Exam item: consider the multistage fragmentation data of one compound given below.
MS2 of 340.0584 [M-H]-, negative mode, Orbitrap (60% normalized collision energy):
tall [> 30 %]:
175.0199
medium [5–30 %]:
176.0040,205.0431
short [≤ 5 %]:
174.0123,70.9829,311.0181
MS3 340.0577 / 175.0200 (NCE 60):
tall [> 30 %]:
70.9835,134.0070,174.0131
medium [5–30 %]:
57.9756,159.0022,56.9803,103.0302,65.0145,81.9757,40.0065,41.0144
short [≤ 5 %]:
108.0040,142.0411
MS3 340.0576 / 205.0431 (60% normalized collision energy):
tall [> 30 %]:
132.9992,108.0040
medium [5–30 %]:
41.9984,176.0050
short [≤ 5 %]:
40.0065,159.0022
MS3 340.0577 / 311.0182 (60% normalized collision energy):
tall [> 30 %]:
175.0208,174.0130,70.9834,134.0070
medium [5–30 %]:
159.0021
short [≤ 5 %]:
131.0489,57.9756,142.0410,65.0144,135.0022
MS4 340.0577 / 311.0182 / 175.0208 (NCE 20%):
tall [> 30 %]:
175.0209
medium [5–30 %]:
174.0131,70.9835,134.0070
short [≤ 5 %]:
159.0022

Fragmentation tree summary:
C17H14N3OS2-, minus C7H5NS gives C10H9N2OS-
C17H14N3OS2-, minus C2H5 gives C15H9N3OS2-, minus C7H4OS gives C8H5N3S-
Question: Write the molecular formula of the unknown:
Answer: C17H15N3OS2
Question: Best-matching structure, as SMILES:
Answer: CCSc1ccc(C(=O)Nc2nc(-c3cccnc3)cs2)cc1
